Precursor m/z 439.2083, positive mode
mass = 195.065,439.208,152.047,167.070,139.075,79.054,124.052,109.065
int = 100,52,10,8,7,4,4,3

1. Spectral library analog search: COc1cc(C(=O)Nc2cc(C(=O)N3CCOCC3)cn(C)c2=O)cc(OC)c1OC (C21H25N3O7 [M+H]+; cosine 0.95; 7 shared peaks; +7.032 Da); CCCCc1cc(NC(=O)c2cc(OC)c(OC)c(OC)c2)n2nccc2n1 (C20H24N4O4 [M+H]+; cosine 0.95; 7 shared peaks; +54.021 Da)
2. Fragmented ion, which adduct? [M+H]+
3. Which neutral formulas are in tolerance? C12H32F2N8O3S2 (+0.8 ppm), C22H26N6O4 (-1.2 ppm), C15H31F4N4O4P (-2.0 ppm), C17H34F3O7P (+3.6 ppm), C14H33ClF2N6O3S (+4.3 ppm); 80 CHNOPSFCl formulas within 5 ppm
4. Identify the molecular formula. C22H26N6O4
5. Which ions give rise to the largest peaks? 195.065 C10H11O4+, 167.070 C9H11O3+, 139.075 C8H11O2+, 124.052 C7H8O2+, 79.054 C6H7+
6. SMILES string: c1(C(=O)N2CC3CN(c4ncnc5c4ncn5C)CC3C2)cc(OC)c(OC)c(OC)c1
7. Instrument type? Orbitrap ID-X
8. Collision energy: merged NCE 20/30/60
